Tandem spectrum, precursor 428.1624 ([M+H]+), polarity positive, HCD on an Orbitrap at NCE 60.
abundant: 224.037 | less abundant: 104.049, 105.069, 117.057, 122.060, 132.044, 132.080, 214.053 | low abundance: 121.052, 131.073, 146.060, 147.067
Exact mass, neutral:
427.1566
Loss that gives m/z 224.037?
C12H16N2O
State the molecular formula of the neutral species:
C22H25N3O4S
Ring/double-bond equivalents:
12
Identify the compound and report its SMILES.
N1(c2cccc(C(=O)N3CCN(c4ccc(C(C)=O)cc4)CC3)c2)CCCS1(=O)=O
